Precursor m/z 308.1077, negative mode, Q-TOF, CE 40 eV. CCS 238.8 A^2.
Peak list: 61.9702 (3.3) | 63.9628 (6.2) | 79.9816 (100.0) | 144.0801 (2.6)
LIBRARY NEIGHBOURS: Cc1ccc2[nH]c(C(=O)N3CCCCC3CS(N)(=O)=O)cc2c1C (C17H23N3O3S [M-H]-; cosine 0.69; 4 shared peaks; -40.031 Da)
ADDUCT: [M-H]-
NEUTRAL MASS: 309.1147
FORMULA: C14H19N3O3S
FRAGMENTS: 79.9816 H2NO2S-, 63.9628 O2S-, 61.9702 NOS-
SMILES: NS(=O)(=O)N(Cc1ccc(C(=O)NC2CC2)cc1)C1CC1
